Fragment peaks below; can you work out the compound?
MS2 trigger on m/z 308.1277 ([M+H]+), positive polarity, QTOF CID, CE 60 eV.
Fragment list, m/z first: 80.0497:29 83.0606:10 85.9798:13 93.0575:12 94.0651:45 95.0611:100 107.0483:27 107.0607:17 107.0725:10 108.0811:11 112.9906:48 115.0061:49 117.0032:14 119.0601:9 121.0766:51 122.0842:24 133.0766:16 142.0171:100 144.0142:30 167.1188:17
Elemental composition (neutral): C14H18ClN5O
Structure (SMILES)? Cn1cc(C2OCCCC2CNc2ncc(Cl)cn2)cn1
